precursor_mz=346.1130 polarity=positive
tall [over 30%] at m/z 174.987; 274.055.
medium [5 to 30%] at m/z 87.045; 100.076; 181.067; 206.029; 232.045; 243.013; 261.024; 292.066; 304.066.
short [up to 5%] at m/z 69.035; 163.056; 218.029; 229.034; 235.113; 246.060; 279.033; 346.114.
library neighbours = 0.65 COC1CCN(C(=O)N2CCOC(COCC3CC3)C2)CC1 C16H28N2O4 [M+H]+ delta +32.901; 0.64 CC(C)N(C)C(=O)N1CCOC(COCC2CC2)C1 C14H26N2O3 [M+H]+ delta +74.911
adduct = [M+H]+
candidate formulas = C14H18F2N3O3P (+1.0 ppm), C15H20FNO5S (+3.2 ppm), C10H23N3O6S2 (+8.4 ppm); 72 CHNOPSFCl formulas within 10 ppm
formula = C15H20FNO5S
groups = carboxylic acid, sulfonamide, benzene ring, aryl fluoride
smiles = CN(C1CCC1)S(=O)(=O)c1ccc(OCCCC(=O)O)c(F)c1
name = 4-{4-[cyclobutyl(methyl)sulfamoyl]-2-fluorophenoxy}butanoic acid
instrument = Bruker timsTOF Pro 2
collision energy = 20 eV
ccs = 176.8
